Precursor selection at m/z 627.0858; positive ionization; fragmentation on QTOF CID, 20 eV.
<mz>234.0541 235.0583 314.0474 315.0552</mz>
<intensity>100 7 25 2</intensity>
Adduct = [2M+H]+
Formula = C11H11F4NO3S
Fragments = 234.0541 C10H8F4NO+
Smiles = CS(=O)(=O)Cc1ccc(NC(=O)CC(F)(F)F)cc1F
